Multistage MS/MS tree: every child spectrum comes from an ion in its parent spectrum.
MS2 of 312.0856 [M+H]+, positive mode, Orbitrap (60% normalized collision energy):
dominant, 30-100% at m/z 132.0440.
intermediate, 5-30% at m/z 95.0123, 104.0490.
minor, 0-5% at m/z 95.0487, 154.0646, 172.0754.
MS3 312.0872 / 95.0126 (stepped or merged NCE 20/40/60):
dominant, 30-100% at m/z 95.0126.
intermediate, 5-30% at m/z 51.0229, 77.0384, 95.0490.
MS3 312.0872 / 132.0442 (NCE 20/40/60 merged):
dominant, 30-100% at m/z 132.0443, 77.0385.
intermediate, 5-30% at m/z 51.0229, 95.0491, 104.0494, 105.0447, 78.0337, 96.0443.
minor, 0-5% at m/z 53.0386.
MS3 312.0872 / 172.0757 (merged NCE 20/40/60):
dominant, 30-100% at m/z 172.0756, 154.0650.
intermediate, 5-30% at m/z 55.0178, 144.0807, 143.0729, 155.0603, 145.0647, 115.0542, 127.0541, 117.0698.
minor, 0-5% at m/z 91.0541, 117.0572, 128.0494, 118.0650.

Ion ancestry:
C17H14NO5+, minus C12H11NO3 gives C5H3O2+
C17H14NO5+, minus C9H8O4 gives C8H6NO+
C17H14NO5+, minus C6H4O4 gives C11H10NO+
Which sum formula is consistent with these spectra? C17H13NO5
Deduced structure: O=C(Nc1ccccc1COC(=O)c1ccco1)c1ccco1
